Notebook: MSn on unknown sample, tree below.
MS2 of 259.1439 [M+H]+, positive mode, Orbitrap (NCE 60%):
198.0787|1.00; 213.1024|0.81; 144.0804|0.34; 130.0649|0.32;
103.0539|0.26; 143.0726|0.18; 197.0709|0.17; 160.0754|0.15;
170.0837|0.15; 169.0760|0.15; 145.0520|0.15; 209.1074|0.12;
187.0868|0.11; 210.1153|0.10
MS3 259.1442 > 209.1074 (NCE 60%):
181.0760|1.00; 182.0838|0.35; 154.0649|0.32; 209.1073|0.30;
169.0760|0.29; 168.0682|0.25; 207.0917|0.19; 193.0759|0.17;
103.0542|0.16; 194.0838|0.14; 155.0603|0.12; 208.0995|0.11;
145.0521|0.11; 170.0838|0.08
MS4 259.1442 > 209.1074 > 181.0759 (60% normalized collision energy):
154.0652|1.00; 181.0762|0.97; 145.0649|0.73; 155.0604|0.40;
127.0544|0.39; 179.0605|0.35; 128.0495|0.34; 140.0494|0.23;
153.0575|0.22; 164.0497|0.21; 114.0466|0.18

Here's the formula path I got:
C15H19N2O2+ -(CH6O2)-> C14H13N2+ -(C2H4)-> C12H9N2+
Formula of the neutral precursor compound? C15H18N2O2. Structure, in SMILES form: COc1cccc2c(N3CCCC(O)C3)nccc12.
